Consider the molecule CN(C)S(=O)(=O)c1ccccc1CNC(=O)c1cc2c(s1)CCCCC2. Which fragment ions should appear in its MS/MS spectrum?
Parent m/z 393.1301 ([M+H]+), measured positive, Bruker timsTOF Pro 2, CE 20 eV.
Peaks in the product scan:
high (above 30% of base peak): [179.0527 [C10H11OS+],348.0730 [C17H18NO3S2+]]
mid (5-30%): [350.0699]
low (below 5%): [393.1294 [C19H25N2O3S2+]]
